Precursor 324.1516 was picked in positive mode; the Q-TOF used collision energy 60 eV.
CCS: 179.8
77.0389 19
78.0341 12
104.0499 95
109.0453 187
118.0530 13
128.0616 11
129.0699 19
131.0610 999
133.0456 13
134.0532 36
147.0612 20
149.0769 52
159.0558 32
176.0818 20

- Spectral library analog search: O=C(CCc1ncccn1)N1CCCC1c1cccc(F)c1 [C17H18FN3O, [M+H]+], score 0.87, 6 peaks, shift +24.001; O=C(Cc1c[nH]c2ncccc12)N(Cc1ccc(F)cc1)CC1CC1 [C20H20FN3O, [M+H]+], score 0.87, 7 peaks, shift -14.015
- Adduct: [M+H]+
- Exact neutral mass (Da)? 323.1434
- Elemental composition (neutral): C19H18FN3O
- Which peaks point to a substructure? 109.0453 = fluorobenzyl
- Connectivity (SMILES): c1cc2c(cc1F)C(NC(=O)Cc1c[nH]c3ncccc13)CCC2
